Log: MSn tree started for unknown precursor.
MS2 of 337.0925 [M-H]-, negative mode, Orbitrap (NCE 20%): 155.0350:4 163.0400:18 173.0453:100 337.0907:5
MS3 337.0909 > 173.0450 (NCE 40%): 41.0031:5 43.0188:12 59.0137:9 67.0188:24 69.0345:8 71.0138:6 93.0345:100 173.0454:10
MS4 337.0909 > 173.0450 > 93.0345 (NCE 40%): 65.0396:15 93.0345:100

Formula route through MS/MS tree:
C16H17O8- -(C9H8O3)-> C7H9O5- -(CH4O4)-> C6H5O-
Question: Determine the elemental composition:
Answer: C16H18O8
Question: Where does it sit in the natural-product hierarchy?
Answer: Shikimates and Phenylpropanoids / Phenylpropanoids (C6-C3)
Question: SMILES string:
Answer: O=C(C=Cc1ccc(O)cc1)OC1C(O)CC(O)(C(=O)O)CC1O
Question: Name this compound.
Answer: 4-p-Coumaroylquinic acid
Question: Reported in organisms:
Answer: Malus pumila, Malus domestica, among others
